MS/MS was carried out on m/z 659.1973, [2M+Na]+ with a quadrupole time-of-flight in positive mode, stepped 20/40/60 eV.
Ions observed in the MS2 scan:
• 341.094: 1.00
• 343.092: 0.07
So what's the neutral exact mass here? 318.1038
Elemental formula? C16H18N2O3S
